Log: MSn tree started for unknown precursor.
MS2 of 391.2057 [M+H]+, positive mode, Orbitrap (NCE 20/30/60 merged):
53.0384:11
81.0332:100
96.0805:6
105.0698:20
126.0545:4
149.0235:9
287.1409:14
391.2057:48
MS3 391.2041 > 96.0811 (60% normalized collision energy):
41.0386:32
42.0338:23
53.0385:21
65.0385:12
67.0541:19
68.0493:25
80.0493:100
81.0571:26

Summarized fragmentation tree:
C21H31N2O3S+ -(C15H21NO3S)-> C6H10N+
1. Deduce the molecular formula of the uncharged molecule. C21H30N2O3S
2. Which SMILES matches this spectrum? c1(C)c(C)cc(C)c(C)c1S(=O)(=O)NCC1CCN(Cc2ccco2)CC1
